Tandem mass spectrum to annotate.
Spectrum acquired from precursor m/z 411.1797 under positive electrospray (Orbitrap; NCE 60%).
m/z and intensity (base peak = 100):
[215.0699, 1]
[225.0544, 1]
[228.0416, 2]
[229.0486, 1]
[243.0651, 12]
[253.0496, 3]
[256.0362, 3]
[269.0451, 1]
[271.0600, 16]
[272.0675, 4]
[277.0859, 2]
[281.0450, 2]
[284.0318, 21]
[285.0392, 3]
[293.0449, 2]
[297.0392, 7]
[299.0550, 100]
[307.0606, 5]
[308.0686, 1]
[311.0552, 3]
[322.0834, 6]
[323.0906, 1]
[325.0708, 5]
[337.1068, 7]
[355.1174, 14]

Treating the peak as [M+H]+ leaves a neutral of 411.1797 - 1.0073 = 410.1724 Da.
The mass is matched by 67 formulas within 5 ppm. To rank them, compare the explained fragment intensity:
C22H28F2O3S -0.7 ppm, 97%
C24H26O6 -1.3 ppm, 96%
C17H26N6O4S -2.9 ppm, 88%
Result: C24H26O6 (-1.3 ppm, RDBE 12). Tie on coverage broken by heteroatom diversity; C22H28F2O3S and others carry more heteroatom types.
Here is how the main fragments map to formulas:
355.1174 C20H19O6+, loss of butene (C4H8)
337.1068 C20H17O5+, loss of C4H10O
322.0834 C19H14O5+, loss of C5H13O
307.0606 C18H11O5+, loss of C6H16O
299.0550 C16H11O6+, loss of C8H16
297.0392 C16H9O6+, loss of C8H18
284.0318 C15H8O6+, loss of C9H19
271.0600 C15H11O5+, loss of C9H16O
243.0651 C14H11O4+, loss of C10H16O2
Substructures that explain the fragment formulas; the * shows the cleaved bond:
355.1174 *Cc1c(OC)c(O)cc2oc3cc4c(c(O)c3c(=O)c12)CCC(C)(C)O4
307.0606 *c1c(O)cc2oc3cc4c(c(O)c3c(=O)c2c1*)CCC(C)(C)O4
What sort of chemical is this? Benzopyrans
List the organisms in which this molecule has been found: Garcinia mangostana, Garcinia morella, Garcinia dulcis
Answer: 3-isomangostin; C24H26O6; COc1c(O)cc2oc3cc4c(c(O)c3c(=O)c2c1CC=C(C)C)CCC(C)(C)O4
